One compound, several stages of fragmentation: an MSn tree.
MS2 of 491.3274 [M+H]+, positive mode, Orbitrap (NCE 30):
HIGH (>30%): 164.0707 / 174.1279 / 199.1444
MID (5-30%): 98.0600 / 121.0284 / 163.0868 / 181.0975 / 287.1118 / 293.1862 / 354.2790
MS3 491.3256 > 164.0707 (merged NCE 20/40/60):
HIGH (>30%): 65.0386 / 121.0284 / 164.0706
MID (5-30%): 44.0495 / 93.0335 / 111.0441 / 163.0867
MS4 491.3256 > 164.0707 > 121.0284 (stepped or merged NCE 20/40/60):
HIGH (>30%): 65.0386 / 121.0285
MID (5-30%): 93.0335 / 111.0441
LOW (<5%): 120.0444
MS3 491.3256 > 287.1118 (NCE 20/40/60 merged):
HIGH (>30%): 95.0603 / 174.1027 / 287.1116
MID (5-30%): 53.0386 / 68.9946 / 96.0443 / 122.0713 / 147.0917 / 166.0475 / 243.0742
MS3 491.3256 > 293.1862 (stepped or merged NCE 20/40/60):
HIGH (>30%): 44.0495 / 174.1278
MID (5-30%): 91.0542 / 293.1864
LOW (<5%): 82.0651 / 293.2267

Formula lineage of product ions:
C31H43N2O3+ -(C22H33NO)-> C9H10NO2+ -(C2H5N)-> C7H5O2+
{"formula": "C31H42N2O3", "name": "Edasalonexent", "smiles": "CCC=CCC=CCC=CCC=CCC=CCC=CCCC(=O)NCCNC(=O)c1ccccc1O"}
